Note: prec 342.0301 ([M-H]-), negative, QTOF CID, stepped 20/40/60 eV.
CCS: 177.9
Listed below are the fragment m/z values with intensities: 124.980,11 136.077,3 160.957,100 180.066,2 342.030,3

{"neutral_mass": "343.0378", "precursor_ion": "C15H14Cl2NO4-", "fragments": "160.957 C6H3Cl2O-; 124.980 C6H2ClO-", "formula": "C15H15Cl2NO4", "rdbe": "8", "smiles": "O=C(O)C1(C(=O)N2CCC(Oc3ccc(Cl)c(Cl)c3)C2)CC1", "name": "1-[3-(3,4-dichlorophenoxy)pyrrolidine-1-carbonyl]cyclopropane-1-carboxylic acid"}
